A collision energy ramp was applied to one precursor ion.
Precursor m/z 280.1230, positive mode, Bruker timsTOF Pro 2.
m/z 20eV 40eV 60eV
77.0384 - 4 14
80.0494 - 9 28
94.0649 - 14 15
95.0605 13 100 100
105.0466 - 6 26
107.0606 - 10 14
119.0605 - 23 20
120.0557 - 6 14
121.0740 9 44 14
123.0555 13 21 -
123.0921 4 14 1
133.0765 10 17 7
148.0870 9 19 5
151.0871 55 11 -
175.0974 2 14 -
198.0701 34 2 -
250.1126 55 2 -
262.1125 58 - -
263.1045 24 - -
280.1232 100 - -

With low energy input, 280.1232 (C12H18N5OS+) is the prominent product ion; with high energy input, 95.0605 (C5H7N2+) is.
- Adduct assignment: [M+H]+
- Composition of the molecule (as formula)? C12H17N5OS
- Putative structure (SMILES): Cn1cc(C2OCCC2Nc2nc(CC)ns2)cn1
